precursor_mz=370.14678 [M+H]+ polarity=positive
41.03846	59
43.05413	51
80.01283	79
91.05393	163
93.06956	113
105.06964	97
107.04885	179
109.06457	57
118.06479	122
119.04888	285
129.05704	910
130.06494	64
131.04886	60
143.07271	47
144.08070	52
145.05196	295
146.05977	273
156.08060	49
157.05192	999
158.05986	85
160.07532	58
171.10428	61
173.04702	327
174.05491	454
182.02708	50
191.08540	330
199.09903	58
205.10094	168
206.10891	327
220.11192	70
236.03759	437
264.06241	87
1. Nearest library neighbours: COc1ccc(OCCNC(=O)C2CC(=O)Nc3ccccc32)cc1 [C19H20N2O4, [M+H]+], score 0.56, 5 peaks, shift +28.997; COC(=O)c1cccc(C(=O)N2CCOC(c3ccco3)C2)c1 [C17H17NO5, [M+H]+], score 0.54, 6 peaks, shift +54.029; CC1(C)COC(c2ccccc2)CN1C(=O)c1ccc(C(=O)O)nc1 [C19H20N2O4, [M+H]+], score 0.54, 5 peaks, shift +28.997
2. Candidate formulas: C21H23NO3S (-1.0 ppm), C10H23ClF3N5O4 (+1.2 ppm), C14H17F6N5 (+1.9 ppm), C11H24ClF4N5S (+4.9 ppm); 40 CHNOPSFCl formulas within 5 ppm
3. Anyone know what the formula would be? C21H23NO3S
4. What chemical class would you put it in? Phenylpropanoids and polyketides > Stilbenes
5. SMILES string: CCCN1CC(c2ccc(S(C)(=O)=O)cc2)=C(c2ccc(C)cc2)C1=O
6. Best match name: Imrecoxib
7. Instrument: Orbitrap ID-X
8. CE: 60% (normalized)
